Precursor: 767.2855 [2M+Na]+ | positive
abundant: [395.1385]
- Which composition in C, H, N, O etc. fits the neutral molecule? C20H21FN2O4
- Which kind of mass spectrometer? Bruker timsTOF Pro 2
- CE: 20 eV
- CCS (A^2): 266.4
